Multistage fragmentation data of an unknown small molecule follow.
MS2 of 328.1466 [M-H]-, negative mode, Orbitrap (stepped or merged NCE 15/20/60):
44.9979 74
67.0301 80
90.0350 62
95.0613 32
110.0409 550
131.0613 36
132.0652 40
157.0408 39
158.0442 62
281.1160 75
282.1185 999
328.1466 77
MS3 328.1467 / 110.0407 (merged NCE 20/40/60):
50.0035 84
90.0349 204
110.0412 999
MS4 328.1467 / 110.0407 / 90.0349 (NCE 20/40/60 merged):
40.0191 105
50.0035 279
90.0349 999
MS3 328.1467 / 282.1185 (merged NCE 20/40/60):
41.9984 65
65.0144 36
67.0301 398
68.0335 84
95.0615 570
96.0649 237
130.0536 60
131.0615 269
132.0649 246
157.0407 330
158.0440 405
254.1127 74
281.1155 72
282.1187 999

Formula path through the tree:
C18H19FN3O2-, minus C12H14N2O2 gives C6H5FN-, minus FH gives C6H4N-
C18H19FN3O2-, minus CH4NO gives C17H15FN2O-
Q: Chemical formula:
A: C18H20FN3O2
Q: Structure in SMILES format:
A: COc1ccccc1N1CCC(NC(=O)Nc2cccc(F)c2)C1
